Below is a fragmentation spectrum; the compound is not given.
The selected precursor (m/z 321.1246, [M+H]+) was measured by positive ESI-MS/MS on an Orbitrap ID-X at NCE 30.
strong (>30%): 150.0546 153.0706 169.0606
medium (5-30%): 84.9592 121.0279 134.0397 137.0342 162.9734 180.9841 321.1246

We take [M+H]+, so the intact neutral weighs 321.1246 - 1.0073 = 320.1173 Da.
The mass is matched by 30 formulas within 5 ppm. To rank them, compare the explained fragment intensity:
C16H17FN2O4 +0.3 ppm, 83%
C9H17FN8O2S -1.9 ppm, 83%
C10H18FN6O3P +3.5 ppm, 83%
C13H18F2N2O5 -3.3 ppm, 78%
Parsimony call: C16H17FN2O4 (+0.3 ppm, RDBE 9) beats C9H17FN8O2S, which covers the fragments equally but needs more heteroatom kinds.
Interpreting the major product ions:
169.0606 C7H9N2O3+, loss of C9H9FO
153.0706 C9H10FO+, loss of C7H8N2O3
150.0546 C8H8NO2+, loss of C8H10FNO2
137.0342 C6H5N2O2+, loss of C10H13FO2
134.0397 C8H5FN+, loss of C8H13NO4
Annotation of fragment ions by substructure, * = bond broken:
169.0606 *NC(=O)c1c[nH]c(=O)cc1OC
153.0706 *C(C)c1ccc(OC)c(F)c1
137.0342 *NC(=O)c1c[nH]c(=O)cc1*
134.0397 *NC(C)c1ccc(*)c(F)c1
Spectrum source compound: COc1ccc(C(C)NC(=O)c2c[nH]c(=O)cc2OC)cc1F, C16H17FN2O4.
